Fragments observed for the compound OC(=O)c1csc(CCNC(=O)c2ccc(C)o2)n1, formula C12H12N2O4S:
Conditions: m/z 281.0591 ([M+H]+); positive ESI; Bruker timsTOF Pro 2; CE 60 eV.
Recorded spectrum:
138.0024:100[C6H4NOS+] 112.0220:2[C5H6NS+] 110.0066:52[C5H4NS+] 109.0294:42[C6H5O2+] 84.9750:6 82.9953:3[C4H3S+]
